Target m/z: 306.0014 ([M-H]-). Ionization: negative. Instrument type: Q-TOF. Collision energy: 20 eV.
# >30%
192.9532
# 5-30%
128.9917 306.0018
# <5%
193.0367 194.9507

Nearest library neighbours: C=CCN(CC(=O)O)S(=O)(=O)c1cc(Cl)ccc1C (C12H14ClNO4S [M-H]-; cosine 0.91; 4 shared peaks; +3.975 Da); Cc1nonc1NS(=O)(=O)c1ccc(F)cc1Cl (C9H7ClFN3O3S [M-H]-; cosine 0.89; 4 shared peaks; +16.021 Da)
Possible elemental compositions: C11H9Cl2F2N3O (-1.3 ppm), C11H11ClFNO4S (+1.8 ppm), C8H12ClF2NO5S (-2.0 ppm), C8H11ClN5O2PS (+8.8 ppm); 70 CHNOPSFCl formulas within 10 ppm
Proposed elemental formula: C11H11ClFNO4S
Which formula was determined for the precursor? C11H10ClFNO4S-
Report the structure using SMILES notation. O=C(O)C1CCCN1S(=O)(=O)c1ccc(F)c(Cl)c1
